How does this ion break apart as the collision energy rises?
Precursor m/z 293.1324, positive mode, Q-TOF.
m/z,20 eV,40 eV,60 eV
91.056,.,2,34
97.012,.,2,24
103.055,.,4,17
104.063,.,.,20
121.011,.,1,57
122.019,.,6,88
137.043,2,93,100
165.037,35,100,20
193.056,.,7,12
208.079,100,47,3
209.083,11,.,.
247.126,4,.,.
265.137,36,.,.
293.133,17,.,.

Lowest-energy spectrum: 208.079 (C11H14NOS+) on top. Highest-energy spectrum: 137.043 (C8H9S+) on top.
adduct: [M+H]+
fragments: 265.137 C14H21N2OS+; 208.079 C11H14NOS+; 193.056 C10H11NOS+; 165.037 C9H9OS+; 137.043 C8H9S+; 122.019 C7H6S+; 121.011 C7H5S+; 103.055 C8H7+
formula: C15H20N2O2S
smiles: c1cc(SC)cc(C(=O)N2CCNC(=O)C2CC)c1C
